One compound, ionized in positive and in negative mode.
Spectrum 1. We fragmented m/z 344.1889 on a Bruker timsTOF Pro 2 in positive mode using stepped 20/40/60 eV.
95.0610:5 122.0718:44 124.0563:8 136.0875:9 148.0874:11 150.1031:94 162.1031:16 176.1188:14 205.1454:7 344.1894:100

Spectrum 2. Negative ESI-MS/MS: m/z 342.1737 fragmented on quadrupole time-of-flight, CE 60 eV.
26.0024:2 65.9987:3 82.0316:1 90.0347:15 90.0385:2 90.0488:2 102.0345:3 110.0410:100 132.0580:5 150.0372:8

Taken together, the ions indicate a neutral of 343.1816 from 344.1889 as [M+H]+; 343.1810 from 342.1737 as [M-H]-.
Neutral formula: C18H22FN5O. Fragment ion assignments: from the [M-H]- precursor, 150.0372 C8H5FNO-; 110.0410 C6H5FN-; 90.0347 C6H4N-; 65.9987 C3NO-. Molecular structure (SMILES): Fc1cccc(NC(=O)CN2CCCN(c3ccc(C)nn3)CC2)c1. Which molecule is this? N-(3-fluorophenyl)-2-[4-(6-methylpyridazin-3-yl)-1,4-diazepan-1-yl]acetamide.
